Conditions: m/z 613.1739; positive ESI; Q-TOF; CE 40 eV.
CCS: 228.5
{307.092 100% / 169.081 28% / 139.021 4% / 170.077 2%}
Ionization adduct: [2M+H]+
Predicted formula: C15H15FN2O2S
In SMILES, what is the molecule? c1cc(O)c(C(=O)N2CCC(c3nccs3)CC2)c(F)c1
Common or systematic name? 3-fluoro-2-[4-(1,3-thiazol-2-yl)piperidine-1-carbonyl]phenol
